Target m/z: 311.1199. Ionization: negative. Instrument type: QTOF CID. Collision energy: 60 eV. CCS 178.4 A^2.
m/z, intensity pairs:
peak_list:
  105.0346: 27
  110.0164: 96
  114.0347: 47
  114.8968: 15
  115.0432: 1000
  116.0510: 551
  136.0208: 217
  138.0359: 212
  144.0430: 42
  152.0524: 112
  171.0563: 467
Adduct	[M-H]-
Formula	C18H17FN2O2
Smiles	COc1ccc(CN(C)C(=O)c2c[nH]c3ccccc23)cc1F
